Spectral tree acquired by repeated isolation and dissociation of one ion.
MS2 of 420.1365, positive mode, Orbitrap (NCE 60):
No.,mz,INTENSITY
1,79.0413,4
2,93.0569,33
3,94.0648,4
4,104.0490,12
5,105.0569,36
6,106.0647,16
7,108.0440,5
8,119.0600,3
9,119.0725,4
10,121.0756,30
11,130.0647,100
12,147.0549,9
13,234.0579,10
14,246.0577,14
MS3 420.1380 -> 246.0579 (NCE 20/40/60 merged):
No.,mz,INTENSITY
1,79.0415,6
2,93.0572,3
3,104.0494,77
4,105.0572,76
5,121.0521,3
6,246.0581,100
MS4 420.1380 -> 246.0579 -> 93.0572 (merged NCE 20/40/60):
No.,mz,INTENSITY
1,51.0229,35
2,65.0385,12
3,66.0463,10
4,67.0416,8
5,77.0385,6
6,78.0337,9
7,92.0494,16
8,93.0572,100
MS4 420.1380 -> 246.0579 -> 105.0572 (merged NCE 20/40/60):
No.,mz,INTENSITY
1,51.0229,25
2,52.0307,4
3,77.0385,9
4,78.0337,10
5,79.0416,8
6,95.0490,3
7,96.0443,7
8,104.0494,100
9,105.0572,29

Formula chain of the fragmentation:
C23H22N3O3S+ -(C10H10N2O)-> C13H12NO2S+ -(C7H5O2S)-> C6H7N+
C23H22N3O3S+ -(C10H10N2O)-> C13H12NO2S+ -(C6H5O2S)-> C7H7N+
1. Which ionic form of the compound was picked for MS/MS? [M+H]+
2. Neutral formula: C23H21N3O3S
3. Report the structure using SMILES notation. C(NC(=O)Cc1c[nH]c2ccccc12)C(c1cccnc1)S(=O)(=O)c1ccccc1
